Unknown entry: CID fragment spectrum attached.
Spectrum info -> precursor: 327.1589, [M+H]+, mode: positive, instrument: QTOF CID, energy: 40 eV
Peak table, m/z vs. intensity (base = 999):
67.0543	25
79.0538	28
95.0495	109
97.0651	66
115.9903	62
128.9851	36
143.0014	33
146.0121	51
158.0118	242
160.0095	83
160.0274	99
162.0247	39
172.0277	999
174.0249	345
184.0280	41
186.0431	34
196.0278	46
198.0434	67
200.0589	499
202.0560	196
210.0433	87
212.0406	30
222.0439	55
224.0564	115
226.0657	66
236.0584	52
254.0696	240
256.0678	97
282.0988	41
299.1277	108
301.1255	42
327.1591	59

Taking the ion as [M+H]+, the neutral mass is 327.1589 - 1.0073 = 326.1516 Da.
Elemental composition C15H23ClN4O2 (+2.1 ppm, RDBE 6), picked from 43 formulas within 10 ppm.
Fragments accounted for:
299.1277 C13H20ClN4O2+, loss of ethylene (C2H4)
254.0696 C11H13ClN3O2+, loss of C4H11N
210.0433 C9H9ClN3O+, loss of C6H15NO
200.0589 C8H11ClN3O+, loss of C7H13NO
172.0277 C6H7ClN3O+, loss of C9H17NO
158.0118 C5H5ClN3O+, loss of C10H19NO
95.0495 C6H7O+, loss of C9H17ClN4O
Substructure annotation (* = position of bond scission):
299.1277 *Oc1nc(N2CC3COCC3(CN(C)C)C2)ncc1Cl
200.0589 *CN(C*)c1ncc(Cl)c(OCC)n1
172.0277 *N(*)c1ncc(Cl)c(OCC)n1
Note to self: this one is CCOc1nc(N2CC3COCC3(CN(C)C)C2)ncc1Cl, C15H23ClN4O2.
The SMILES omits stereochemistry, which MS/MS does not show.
